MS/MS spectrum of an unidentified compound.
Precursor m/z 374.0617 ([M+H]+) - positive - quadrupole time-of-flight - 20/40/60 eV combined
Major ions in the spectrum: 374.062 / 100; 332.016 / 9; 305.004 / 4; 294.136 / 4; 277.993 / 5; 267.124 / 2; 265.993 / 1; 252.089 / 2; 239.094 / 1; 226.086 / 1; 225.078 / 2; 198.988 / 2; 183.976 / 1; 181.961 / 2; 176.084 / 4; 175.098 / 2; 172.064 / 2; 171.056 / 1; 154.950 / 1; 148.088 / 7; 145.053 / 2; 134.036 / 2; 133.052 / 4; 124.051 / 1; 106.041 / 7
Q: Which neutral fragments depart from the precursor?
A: C3H6 (propene) to 332.016; BrH (hydrogen bromide) to 294.136
Q: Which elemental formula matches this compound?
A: C16H16BrN5O
Q: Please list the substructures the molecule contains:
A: benzene ring, pyrazole, pyrimidine, aryl bromide
Q: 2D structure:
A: CCCn1cc(Nc2cc(Oc3ccccc3Br)ncn2)cn1
